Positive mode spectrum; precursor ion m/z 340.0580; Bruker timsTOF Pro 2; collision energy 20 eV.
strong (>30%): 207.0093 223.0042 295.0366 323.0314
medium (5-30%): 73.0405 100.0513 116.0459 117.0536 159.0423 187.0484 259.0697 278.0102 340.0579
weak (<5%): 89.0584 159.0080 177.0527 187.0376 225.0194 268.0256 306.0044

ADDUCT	[M+H]+
NEUTRAL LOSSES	H3N (ammonia) to 323.0314; CH3NO (formamide (or NH3 + CO)) to 295.0366
FORMULA	C11H12F3N3O4S
NAME	2-[2-methyl-4-(trifluoromethyl)benzenesulfonamido]propanediamide
SMILES	Cc1cc(C(F)(F)F)ccc1S(=O)(=O)NC(C(N)=O)C(N)=O
